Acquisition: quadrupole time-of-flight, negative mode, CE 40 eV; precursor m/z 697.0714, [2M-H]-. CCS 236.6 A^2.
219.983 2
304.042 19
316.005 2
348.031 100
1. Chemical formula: C13H16ClNO6S
2. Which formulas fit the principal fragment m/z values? 348.031 C13H15ClNO6S-, 304.042 C12H15ClNO4S-
3. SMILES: COc1ccc(Cl)cc1S(=O)(=O)N1CCCC(O)(C(=O)O)C1
4. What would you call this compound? 1-(5-chloro-2-methoxybenzenesulfonyl)-3-hydroxypiperidine-3-carboxylic acid
